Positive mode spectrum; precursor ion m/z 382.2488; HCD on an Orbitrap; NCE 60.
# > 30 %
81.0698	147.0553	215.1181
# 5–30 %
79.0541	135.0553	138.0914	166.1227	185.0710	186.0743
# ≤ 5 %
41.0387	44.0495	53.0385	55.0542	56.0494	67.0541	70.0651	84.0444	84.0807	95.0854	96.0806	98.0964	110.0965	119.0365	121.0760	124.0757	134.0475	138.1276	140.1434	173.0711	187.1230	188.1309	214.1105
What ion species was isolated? [M+H]+
Calc. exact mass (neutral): 381.2416
Suggest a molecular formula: C23H31N3O2
Assign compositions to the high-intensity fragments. 215.1181 C13H15N2O+, 147.0553 C8H7N2O+, 81.0698 C6H9+
Which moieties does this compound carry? amide; aniline nitrogen; benzene ring; piperidine; pyrrolidine
Structure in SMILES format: O=C(C(=O)Nc1ccc(N2CC3CCC2C3)cc1)N1CCC(C)(C2CC2)CC1
